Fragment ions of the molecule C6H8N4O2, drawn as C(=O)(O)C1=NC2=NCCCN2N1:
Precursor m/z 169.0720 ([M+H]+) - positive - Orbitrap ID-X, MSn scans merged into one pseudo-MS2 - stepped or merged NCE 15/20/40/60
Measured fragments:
169.0720/100.0 <C6H9N4O2+>
141.0406/20.3 <C4H5N4O2+>
55.0290/11.2 <C2H3N2+>
68.0493/4.4 <C4H6N+>
151.0614/4.0 <C6H7N4O+>
40.0182/3.5 <C2H2N+>
123.0300/2.9 <C4H3N4O+>
41.0385/2.4 <C3H5+>
